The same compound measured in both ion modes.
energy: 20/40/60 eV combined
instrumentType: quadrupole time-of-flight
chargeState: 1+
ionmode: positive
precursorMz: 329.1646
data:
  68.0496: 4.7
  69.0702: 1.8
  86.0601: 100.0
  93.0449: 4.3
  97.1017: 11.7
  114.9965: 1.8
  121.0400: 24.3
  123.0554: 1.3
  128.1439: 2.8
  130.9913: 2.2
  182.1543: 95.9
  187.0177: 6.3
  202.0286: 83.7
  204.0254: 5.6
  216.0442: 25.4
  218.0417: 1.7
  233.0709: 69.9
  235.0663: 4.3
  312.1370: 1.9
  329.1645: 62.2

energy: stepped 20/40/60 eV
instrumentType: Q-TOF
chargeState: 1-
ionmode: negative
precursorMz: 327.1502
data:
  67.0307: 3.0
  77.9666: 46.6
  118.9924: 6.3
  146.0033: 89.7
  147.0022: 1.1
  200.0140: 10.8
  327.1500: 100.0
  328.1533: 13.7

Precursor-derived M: 328.1573 from 329.1646 as [M+H]+, 328.1575 from 327.1502 as [M-H]-.
{"formula": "C14H24N4O3S", "fragments": "from the [M+H]+ precursor, 233.0709 C7H13N4O3S+; 216.0442 C7H10N3O3S+; 182.1543 C11H20NO+; 121.0400 C6H5N2O+; 86.0601 C4H8NO+", "smiles": "CN(C(=O)CCn1cc(S(N)(=O)=O)cn1)C1CCCCCC1"}
